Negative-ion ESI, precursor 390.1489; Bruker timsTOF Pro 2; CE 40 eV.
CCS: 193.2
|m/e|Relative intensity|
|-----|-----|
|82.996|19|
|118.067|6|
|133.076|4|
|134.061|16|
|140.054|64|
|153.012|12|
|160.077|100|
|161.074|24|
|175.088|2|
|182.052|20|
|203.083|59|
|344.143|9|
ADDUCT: [M+HCOO]-
CANDIDATE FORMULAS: C15H27ClF3NS (+0.6 ppm), C18H23N3O2S (-1.2 ppm), C16H17F2N7 (-1.9 ppm), C9H22F2N7O3P (+5.0 ppm); 59 CHNOPSFCl formulas within 10 ppm
FORMULA: C18H23N3O2S
PRECURSOR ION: C19H24N3O4S-
SMILES: CCN(Cc1cccs1)C(=O)NC(C)c1cccc(NC(C)=O)c1
